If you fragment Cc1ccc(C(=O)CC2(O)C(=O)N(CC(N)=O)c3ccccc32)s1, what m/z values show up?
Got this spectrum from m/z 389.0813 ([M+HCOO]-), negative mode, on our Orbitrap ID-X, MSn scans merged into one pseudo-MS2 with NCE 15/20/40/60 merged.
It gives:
Ion m/z, norm. int.
41.9983, 15
44.9977, 26
97.0117, 28
116.0505, 11
128.0505, 6
134.0248, 11
146.0611, 7
156.0453, 17
157.0530, 10
184.0401, 75
254.0643, 10
264.0484, 15
282.0590, 100
284.0384, 24
297.0698, 13
325.0648, 66
